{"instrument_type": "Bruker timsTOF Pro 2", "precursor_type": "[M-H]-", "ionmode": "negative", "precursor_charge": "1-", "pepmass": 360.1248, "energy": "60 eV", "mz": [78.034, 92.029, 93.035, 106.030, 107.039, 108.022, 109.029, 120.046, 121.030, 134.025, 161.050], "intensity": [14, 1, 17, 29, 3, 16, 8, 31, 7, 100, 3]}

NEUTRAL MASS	361.1314
FRAGMENTS	134.025 C7H4NO2-; 120.046 C7H6NO-; 106.030 C6H4NO-
FORMULA	C22H19NO4
RDBE	14
GROUPS	amide; benzene ring
SMILES	O1c2ccccc2OCC1C(=O)Nc1ccc(OCc2ccccc2)cc1
NAME	N-[4-(benzyloxy)phenyl]-2,3-dihydro-1,4-benzodioxine-2-carboxamide
